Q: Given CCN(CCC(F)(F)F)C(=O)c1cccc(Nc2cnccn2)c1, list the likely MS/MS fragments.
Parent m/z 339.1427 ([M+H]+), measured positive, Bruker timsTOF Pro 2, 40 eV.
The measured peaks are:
strong (>30%): 198.067 [C11H8N3O+] 170.072 [C10H8N3+]
medium (5-30%): 143.061 [C9H7N2+] 140.032 [C4H5F3NO+] 120.026 [C4H4F2NO+]
weak (<5%): 172.084 169.065 168.063 [C6H9F3NO+]
Ion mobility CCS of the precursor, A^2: 176.0
